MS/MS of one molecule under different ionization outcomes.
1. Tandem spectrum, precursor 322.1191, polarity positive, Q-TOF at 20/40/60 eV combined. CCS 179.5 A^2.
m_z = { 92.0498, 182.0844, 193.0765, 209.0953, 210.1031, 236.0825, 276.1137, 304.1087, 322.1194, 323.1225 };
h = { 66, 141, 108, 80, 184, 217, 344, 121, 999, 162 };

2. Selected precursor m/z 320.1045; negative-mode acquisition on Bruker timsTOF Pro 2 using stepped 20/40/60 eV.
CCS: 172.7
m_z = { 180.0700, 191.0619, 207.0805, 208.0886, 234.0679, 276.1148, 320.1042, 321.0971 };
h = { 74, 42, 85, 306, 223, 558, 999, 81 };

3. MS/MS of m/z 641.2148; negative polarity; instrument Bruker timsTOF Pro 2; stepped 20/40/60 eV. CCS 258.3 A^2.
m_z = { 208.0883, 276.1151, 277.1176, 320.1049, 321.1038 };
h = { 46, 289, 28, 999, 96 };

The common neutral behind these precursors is 321.1118 from 322.1191 as [M+H]+; 321.1118 from 320.1045 as [M-H]-; 321.1110 from 641.2148 as [2M-H]-.
Formula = C18H15N3O3
Fragments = from the [M-H]- precursor, 276.1148 C17H14N3O-; 234.0679 C14H8N3O-; 208.0886 C13H10N3-; 191.0619 C13H7N2-
Smiles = O=C(O)C1CC1C(=O)Nc1cccc(-c2nc3ccccc3[nH]2)c1
